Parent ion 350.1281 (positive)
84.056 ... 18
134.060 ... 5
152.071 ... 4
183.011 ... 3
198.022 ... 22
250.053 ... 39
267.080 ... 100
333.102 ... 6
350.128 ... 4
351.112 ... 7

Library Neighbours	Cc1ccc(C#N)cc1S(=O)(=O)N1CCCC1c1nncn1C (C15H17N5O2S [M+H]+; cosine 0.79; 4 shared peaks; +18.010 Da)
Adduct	[M+H]+
Neutral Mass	349.1209
Formula	C15H19N5O3S
Precursor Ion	C15H20N5O3S+
Fragments	333.102 C15H17N4O3S+; 267.080 C12H15N2O3S+; 250.053 C12H12NO3S+; 198.022 C8H8NO3S+; 183.011 C8H7O3S+; 134.060 C8H8NO+; 84.056 C3H6N3+
Smiles	Cc1ccc(S(=O)(=O)N2CCCC2c2nncn2C)cc1C(N)=O
Instrument	Orbitrap ID-X
Collision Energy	NCE 30%
